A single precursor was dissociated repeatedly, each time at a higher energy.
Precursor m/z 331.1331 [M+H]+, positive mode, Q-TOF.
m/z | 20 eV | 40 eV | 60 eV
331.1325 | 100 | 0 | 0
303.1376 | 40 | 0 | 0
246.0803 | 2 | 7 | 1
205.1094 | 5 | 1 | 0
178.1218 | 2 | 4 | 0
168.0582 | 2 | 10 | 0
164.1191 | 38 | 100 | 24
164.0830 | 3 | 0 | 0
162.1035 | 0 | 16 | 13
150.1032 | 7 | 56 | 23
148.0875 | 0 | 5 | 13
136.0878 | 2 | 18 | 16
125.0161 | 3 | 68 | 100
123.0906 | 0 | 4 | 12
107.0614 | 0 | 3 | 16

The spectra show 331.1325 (C17H20ClN4O+) as the strongest signal at low energy, with 125.0161 (C7H6Cl+) taking its place at high energy.
fragments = 303.1376 C16H20ClN4+, 168.0582 C9H11ClN+, 164.1191 C9H14N3+, 150.1032 C8H12N3+, 148.0875 C8H10N3+, 136.0878 C7H10N3+, 125.0161 C7H6Cl+
formula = C17H19ClN4O
name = 1-[(3-chlorophenyl)methyl]-4-(4,6-dimethylpyrimidin-2-yl)piperazin-2-one
smiles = Cc1cc(C)nc(N2CCN(Cc3cccc(Cl)c3)C(=O)C2)n1
